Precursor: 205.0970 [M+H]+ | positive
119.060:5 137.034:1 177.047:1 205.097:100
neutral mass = 204.0899
candidate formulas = C11H12N2O2 (-0.8 ppm), C6H13ClN6 (+3.4 ppm)
formula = C11H12N2O2
fragments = 119.060 C7H7N2+
rdbe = 7
smiles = CC(Cn1cnc2ccccc21)C(=O)O
instrument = Orbitrap ID-X
collision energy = NCE 20
